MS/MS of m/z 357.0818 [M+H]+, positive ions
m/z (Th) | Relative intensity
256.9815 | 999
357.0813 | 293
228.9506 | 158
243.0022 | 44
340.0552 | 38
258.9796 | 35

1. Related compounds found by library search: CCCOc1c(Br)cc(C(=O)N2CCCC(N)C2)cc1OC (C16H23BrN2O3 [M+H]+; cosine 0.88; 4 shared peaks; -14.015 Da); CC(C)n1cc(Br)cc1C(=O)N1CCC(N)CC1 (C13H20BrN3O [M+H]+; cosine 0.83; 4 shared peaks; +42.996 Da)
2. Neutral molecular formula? C15H21BrN2O3
3. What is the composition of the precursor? C15H22BrN2O3+
4. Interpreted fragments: 340.0552 C15H19BrNO3+; 256.9815 C10H10BrO3+; 228.9506 C8H6BrO3+
5. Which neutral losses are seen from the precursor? H3N (ammonia) to 340.0552
6. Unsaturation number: 6
7. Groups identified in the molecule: amide, methoxy, primary amine, benzene ring, piperidine, aryl bromide
8. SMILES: CCOc1c(Br)cc(C(=O)N2CCC(N)CC2)cc1OC
9. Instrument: Bruker timsTOF Pro 2
10. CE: 20 eV
11. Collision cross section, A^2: 178.0
